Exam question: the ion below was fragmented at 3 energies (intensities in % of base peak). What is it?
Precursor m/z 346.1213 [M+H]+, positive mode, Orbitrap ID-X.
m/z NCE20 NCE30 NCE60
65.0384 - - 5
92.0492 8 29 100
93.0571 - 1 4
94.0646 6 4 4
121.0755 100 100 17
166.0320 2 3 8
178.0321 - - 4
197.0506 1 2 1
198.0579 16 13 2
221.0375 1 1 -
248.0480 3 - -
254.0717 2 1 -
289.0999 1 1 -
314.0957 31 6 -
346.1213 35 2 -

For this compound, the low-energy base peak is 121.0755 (C7H9N2+) and the high-energy base peak is 92.0492 (C6H6N+).
Q: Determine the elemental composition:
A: C17H19N3O3S
Q: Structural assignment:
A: s1c2c(c(C(=O)OC)c1NC(=O)CNCc1cccnc1)CCC2
